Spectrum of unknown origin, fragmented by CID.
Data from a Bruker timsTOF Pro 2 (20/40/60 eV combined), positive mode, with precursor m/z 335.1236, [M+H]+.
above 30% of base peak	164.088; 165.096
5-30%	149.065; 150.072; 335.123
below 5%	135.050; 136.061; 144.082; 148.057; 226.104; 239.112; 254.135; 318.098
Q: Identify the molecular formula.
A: C17H19FN2O2S
Q: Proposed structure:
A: Cc1cc(F)cc2c1N(Cc1ccccc1S(N)(=O)=O)CCC2
